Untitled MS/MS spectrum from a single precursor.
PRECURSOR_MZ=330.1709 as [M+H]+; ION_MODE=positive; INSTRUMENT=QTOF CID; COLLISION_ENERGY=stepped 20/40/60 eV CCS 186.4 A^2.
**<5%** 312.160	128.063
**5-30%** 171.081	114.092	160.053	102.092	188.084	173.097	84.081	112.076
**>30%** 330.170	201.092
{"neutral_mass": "329.1627", "precursor_ion": "C19H24NO4+", "fragments": "201.092 C13H13O2+; 171.081 C12H11O+; 114.092 C6H12NO+", "formula": "C19H23NO4", "rdbe": "9", "groups": "amide; alcohol; benzene ring; pyrrolidine; furan", "smiles": "O=C(COc1ccc2oc3c(c2c1)CCCC3)N1CCCC1CO"}
